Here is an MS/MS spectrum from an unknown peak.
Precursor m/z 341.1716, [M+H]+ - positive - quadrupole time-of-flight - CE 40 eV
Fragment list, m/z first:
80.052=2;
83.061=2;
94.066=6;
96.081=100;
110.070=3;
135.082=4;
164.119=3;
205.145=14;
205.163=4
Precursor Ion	C17H21N6O2+
Fragments	205.145 C11H17N4+, 96.081 C6H10N+, 94.066 C6H8N+
Formula	C17H20N6O2
Smiles	c1coc(-c2noc(CN3CCC(c4nnc5n4CCC5)CC3)n2)c1
